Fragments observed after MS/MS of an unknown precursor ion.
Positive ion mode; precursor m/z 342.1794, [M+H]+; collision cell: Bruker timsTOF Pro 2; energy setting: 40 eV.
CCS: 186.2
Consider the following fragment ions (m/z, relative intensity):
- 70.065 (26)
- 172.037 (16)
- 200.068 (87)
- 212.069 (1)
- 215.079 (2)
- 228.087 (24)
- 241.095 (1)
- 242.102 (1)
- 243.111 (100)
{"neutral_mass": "341.1715", "formula": "C17H22F3N3O", "groups": "amide; tertiary amine; aniline nitrogen; benzene ring; piperazine; trifluoromethyl", "smiles": "O=C(CCN1CCN(c2cccc(C(F)(F)F)c2)CC1)NC1CC1"}
